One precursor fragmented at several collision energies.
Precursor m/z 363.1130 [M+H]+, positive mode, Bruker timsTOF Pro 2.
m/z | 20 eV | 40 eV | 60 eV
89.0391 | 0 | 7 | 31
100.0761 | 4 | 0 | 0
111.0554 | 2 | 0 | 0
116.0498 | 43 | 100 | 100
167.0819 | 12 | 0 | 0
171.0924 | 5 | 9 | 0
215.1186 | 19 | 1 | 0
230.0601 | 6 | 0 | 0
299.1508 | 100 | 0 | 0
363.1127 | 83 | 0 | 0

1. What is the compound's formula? C16H18N4O4S
2. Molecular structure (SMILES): Cc1noc(C2CCC(CNS(=O)(=O)Cc3cccc(C#N)c3)O2)n1
